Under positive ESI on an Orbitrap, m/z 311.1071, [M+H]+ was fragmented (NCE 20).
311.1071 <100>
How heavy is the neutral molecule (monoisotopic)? 310.1001. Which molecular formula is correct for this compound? C15H14N6S. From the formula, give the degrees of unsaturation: 12.
